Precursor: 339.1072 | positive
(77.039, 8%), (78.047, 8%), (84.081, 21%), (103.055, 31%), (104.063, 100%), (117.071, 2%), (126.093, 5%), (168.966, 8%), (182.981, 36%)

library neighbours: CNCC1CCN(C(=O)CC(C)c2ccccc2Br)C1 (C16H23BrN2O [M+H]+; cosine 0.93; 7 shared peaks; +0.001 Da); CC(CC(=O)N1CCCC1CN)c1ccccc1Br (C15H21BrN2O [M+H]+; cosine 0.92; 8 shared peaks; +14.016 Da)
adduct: [M+H]+
neutral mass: 338.0994
formula: C16H23BrN2O
smiles: CNCC1CCCN1C(=O)CC(C)c1ccccc1Br
instrument: Bruker timsTOF Pro 2
collision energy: 60 eV
ccs: 164.8
